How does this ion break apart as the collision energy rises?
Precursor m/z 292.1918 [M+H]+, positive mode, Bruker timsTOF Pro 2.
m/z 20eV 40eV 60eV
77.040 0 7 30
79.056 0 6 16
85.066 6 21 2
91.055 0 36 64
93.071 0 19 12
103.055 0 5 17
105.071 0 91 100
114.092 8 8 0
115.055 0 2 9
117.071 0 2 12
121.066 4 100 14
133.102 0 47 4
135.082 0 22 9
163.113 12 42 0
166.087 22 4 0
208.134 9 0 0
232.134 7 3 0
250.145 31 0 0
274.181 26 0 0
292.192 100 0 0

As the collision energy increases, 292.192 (C17H26NO3+) gives way to 105.071 (C8H9+) as the dominant ion.
Main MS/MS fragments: 274.181 C17H24NO2+, 250.145 C14H20NO3+, 166.087 C9H12NO2+, 163.113 C11H15O+, 135.082 C9H11O+, 133.102 C10H13+, 121.066 C8H9O+, 117.071 C9H9+. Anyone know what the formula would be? C17H25NO3. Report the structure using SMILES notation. Cc1cc(OCC(=O)NCC2CCCO2)ccc1C(C)C.
